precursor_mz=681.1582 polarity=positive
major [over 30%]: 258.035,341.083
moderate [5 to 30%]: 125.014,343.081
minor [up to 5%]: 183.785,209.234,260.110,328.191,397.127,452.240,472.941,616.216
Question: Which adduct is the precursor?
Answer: [2M+H]+
Question: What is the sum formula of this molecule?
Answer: C14H17ClN4O2S
Question: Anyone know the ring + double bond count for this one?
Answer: 8
Question: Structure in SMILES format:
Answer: Cc1cccc(Cl)c1S(=O)(=O)N1CCCC1c1nncn1C
Question: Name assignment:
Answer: 3-[1-(2-chloro-6-methylbenzenesulfonyl)pyrrolidin-2-yl]-4-methyl-4H-1,2,4-triazole
Question: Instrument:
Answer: Bruker timsTOF Pro 2
Question: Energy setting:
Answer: 20/40/60 eV combined
Question: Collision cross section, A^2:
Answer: 242.1
